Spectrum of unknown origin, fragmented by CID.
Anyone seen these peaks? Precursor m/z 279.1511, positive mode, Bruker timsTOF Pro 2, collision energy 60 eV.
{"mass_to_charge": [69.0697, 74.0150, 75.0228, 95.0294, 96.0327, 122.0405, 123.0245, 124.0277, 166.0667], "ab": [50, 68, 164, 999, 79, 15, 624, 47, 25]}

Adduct [M+H]+ -> M = 279.1511 - 1.0073 = 278.1438 Da
Note: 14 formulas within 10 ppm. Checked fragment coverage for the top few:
C8H19FN8S +0.3 ppm, 85%
C15H19FN2O2 +2.8 ppm, 100%
C10H20ClFN6 +5.8 ppm, 43%
C18H18N2O +6.9 ppm, 49%
C8H16F2N8O +8.3 ppm, 59%
We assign C15H19FN2O2, which fits the MS/MS peaks best (+2.8 ppm; RDBE = 7).
Fragment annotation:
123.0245 C7H4FO+, loss of C8H16N2O
95.0294 C6H4F+, loss of C9H16N2O2
75.0228 C6H3+, loss of C9H17FN2O2
74.0150 C6H2+, loss of C9H18FN2O2
69.0697 C5H9+, loss of C10H11FN2O2
Top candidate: N-{2-[(4-fluorophenyl)formamido]ethyl}-2,2-dimethylbut-3-enamide, C15H19FN2O2, SMILES C=CC(C)(C)C(=O)NCCNC(=O)c1ccc(F)cc1
